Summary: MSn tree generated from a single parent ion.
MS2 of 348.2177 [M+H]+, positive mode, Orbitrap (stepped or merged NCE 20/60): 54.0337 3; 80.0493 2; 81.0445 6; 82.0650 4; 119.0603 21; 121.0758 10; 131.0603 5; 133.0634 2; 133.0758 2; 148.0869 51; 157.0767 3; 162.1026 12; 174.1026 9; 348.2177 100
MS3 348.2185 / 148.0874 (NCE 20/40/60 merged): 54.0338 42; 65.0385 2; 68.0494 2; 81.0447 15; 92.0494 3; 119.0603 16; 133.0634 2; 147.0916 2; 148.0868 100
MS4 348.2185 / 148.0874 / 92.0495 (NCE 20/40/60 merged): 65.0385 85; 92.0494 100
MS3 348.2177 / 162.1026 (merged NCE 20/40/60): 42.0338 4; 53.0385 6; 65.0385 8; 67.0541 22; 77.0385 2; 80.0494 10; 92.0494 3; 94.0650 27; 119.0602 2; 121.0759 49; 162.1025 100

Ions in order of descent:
C21H26N5+, minus C13H16N2 gives C8H10N3+, minus C2H4N2 gives C6H6N+
C21H26N5+, minus C12H14N2 gives C9H12N3+
Molecular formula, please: C21H25N5. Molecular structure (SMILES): CC(C)(C)c1nc2ccccc2n1C1CN(c2ccnc(C3CC3)n2)C1.
